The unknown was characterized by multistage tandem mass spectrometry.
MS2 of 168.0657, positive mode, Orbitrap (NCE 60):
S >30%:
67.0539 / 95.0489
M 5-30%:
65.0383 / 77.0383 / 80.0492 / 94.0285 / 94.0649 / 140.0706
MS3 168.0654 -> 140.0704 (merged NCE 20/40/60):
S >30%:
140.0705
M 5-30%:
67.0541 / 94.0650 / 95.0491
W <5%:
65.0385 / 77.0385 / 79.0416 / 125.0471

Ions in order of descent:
C8H10NO3+ -(CO)-> C7H10NO2+
Q: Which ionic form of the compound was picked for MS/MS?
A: [M+H]+
Q: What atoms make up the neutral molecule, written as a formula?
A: C8H9NO3
Q: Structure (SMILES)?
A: c1[nH]c(=O)c(C(=O)O)cc1CC
